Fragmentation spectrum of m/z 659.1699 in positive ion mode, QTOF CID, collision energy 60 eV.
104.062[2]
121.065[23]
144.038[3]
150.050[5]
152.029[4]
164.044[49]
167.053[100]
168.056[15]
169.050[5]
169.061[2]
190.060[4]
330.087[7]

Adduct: [2M+H]+
Formula: C14H14F3N3OS
Rdbe: 8
Smiles: CC(Nc1nccc(C(F)(F)F)n1)c1ccc(S(C)=O)cc1
